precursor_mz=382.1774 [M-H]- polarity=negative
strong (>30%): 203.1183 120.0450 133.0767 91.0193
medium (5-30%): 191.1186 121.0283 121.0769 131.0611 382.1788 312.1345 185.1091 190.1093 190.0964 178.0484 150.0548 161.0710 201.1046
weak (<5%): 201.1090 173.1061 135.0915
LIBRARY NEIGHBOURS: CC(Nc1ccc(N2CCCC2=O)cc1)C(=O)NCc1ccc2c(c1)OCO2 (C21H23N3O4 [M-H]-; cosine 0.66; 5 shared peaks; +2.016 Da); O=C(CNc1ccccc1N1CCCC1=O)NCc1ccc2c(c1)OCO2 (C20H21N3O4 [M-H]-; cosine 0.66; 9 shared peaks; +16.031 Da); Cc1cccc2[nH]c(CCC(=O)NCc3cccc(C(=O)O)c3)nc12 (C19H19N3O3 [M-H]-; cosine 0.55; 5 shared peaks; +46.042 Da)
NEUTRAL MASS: 383.1845
FORMULA: C21H25N3O4
SMILES: CCCC(=O)Nc1cccc(NCC(=O)NCc2ccc3c(c2)OCO3)c1C
INSTRUMENT: Bruker timsTOF Pro 2
COLLISION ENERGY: 40 eV
CCS: 197.8
